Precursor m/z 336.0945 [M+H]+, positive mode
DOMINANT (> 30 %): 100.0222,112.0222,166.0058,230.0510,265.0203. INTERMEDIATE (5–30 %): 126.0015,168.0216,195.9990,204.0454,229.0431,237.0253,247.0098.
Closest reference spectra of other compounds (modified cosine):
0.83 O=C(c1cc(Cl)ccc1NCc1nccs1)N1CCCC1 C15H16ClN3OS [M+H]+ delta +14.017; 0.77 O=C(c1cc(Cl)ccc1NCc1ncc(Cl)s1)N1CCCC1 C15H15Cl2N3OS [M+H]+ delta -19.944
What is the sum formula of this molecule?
C16H18ClN3OS
Which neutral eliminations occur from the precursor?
C4H9N (pyrrolidine) to 265.0203
2D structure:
Cc1csc(CNc2ccc(Cl)cc2C(=O)N2CCCC2)n1
MS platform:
Bruker timsTOF Pro 2
Which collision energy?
40 eV
Collision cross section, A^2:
177.2
